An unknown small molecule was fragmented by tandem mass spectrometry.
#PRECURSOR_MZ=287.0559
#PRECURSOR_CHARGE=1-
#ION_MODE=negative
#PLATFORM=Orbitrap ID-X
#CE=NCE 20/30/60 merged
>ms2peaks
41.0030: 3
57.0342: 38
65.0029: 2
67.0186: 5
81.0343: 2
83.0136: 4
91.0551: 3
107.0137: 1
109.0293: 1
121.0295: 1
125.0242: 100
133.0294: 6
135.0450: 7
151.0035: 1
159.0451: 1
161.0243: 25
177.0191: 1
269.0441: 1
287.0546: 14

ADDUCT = [M-H]-
NEUTRAL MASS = 288.0634
FRAGMENTS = 161.0243 C9H5O3-; 135.0450 C8H7O2-; 133.0294 C8H5O2-; 125.0242 C6H5O3-; 57.0342 C3H5O-
FORMULA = C15H12O6
SMILES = O=C1CC(c2c(O)cccc2O)Oc2cc(O)cc(O)c21
NAME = 4H-1-Benzopyran-4-one, 2-(2,6-dihydroxyphenyl)-2,3-dihydro-5,7-dihydroxy-, (2S)-
